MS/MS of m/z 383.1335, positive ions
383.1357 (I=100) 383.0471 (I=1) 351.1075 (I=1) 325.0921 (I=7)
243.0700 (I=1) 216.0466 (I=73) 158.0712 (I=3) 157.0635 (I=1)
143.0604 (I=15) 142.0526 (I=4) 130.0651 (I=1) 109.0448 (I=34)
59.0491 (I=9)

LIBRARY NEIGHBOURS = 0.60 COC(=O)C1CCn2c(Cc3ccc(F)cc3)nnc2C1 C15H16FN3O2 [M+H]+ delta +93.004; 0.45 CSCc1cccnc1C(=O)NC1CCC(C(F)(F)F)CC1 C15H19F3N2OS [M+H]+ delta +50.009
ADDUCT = [M+H]+
CANDIDATE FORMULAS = C12H15FN10O4 (+0.1 ppm), C16H24F2O6S (+0.2 ppm), C20H19FN4OS (-0.4 ppm), C16H22ClF3N2O3 (-2.3 ppm), C11H25ClF2N4O4S (+2.4 ppm); 67 CHNOPSFCl formulas within 5 ppm
FORMULA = C20H19FN4OS
SMILES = COCCn1c(SCc2ccccc2F)nnc1-c1c[nH]c2ccccc12
INSTRUMENT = Orbitrap ID-X
COLLISION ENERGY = NCE 20/45/60 merged
